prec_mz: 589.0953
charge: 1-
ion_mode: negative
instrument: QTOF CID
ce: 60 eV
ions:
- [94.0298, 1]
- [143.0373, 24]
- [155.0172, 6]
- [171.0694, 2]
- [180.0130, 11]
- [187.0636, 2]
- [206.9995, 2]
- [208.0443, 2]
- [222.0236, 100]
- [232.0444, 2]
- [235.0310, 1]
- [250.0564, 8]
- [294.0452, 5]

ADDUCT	[2M-H]-
FORMULA	C13H13NO5S
GROUPS	carboxylic acid, sulfone, benzene ring
SMILES	CS(=O)(=O)c1ccc(-c2cnc(CCC(=O)O)o2)cc1
